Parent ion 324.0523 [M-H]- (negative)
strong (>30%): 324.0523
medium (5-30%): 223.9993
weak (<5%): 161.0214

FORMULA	C12H14F3NO4S
PRECURSOR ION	C12H13F3NO4S-
GROUPS	alcohol; sulfonamide; benzene ring; trifluoromethyl
SMILES	O=S(=O)(NCC1(O)CCOC1)c1ccc(C(F)(F)F)cc1
INSTRUMENT	Orbitrap ID-X
COLLISION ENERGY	20% (normalized)
